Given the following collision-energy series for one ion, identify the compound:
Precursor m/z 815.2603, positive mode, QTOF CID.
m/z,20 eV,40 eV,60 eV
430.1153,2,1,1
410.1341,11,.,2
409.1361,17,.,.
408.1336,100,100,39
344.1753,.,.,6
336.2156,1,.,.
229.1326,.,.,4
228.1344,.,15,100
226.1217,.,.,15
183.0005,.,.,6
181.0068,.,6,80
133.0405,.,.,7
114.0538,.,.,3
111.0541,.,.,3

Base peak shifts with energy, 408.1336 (C17H22N5O5S+) first, then 228.1344 (C10H18N3O3+) at the top of the ramp.
1. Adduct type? [2M+H]+
2. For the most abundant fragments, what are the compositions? 408.1336 C17H22N5O5S+, 228.1344 C10H18N3O3+, 181.0068 C7H5N2O2S+
3. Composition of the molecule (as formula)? C17H21N5O5S
4. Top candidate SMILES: c1ccc2c(S(=O)(=O)N3CCN(C(=O)C(=O)N4CCOCC4)CC3)c[nH]c2n1
